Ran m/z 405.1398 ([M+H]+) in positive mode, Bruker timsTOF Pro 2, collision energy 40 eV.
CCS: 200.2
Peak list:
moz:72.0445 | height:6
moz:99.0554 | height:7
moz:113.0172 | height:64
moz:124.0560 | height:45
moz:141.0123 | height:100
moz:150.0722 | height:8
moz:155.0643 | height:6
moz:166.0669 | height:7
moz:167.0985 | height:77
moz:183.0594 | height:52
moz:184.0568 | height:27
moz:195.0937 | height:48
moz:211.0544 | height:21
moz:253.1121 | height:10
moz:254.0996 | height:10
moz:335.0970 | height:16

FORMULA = C19H21FN4O3S
SMILES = CC(C)C(=O)Nc1nc(CC(=O)N2CCNC(=O)C2c2ccccc2F)cs1
NAME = N-(4-{2-[2-(2-fluorophenyl)-3-oxopiperazin-1-yl]-2-oxoethyl}-1,3-thiazol-2-yl)-2-methylpropanamide
